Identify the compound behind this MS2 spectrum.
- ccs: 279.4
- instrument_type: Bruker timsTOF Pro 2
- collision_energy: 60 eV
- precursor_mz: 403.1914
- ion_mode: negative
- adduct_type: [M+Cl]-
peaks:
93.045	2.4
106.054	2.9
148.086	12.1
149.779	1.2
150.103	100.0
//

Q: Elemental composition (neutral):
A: C21H28N4O2
Q: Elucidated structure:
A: O=C(NC(CC1CCOC1)c1ccccc1)N1CCCC(c2ncc[nH]2)C1
